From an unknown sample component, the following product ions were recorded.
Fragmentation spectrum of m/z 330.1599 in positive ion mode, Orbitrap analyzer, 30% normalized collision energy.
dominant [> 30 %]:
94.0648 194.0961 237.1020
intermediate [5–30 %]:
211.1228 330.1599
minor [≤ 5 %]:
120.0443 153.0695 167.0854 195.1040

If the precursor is [M+H]+, then M = 330.1599 - 1.0073 = 329.1526 Da.
22 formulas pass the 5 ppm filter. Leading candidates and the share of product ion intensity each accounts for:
C21H19N3O -0.6 ppm, 100%
C11H17F2N9O +0.6 ppm, 100%
C8H18F3N9O2 -2.8 ppm, 99%
C18H20FN3O2 -4.0 ppm, 100%
C9H22F2N7O2P -4.4 ppm, 98%
Parsimony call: C21H19N3O (-0.6 ppm, RDBE 14) beats C11H17F2N9O, which covers the fragments equally but needs more heteroatom kinds.
Annotated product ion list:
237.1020 C15H13N2O+, loss of C6H7N
211.1228 C14H15N2+, loss of C7H5NO
194.0961 C14H12N+, loss of C7H8N2O
94.0648 C6H8N+, loss of C15H12N2O
Which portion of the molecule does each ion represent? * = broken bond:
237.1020 *C(=O)NN=C(C)c1ccc(-c2ccccc2)cc1
211.1228 *NN=C(C)c1ccc(-c2ccccc2)cc1
194.0961 *N=C(C)c1ccc(-c2ccccc2)cc1
94.0648 *Nc1ccccc1
Taken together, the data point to CC(=NNC(=O)Nc1ccccc1)c1ccc(-c2ccccc2)cc1 (C21H19N3O).
